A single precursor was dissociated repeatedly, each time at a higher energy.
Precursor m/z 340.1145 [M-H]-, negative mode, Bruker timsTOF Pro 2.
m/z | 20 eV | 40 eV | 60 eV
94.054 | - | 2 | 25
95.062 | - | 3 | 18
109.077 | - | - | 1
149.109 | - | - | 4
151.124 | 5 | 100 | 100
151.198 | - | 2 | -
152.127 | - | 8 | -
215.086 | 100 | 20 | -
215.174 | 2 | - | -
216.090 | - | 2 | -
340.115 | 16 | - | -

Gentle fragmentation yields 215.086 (C9H15N2O2S-) as the main ion, while stronger fragmentation makes 151.124 (C9H15N2-) the main ion.
Formula	C15H20FN3O3S
Smiles	Cc1nn(CC(C)C)c(C)c1S(=O)(=O)Nc1c(O)cccc1F
Name	N-(2-fluoro-6-hydroxyphenyl)-3,5-dimethyl-1-(2-methylpropyl)-1H-pyrazole-4-sulfonamide
